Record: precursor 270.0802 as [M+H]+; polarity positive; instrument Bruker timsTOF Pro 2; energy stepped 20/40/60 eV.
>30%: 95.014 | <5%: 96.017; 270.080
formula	C12H15NO4S
smiles	O=C(c1ccoc1)N(C1CC1)C1CCS(=O)(=O)C1
name	N-cyclopropyl-N-(1,1-dioxo-1lambda6-thiolan-3-yl)furan-3-carboxamide
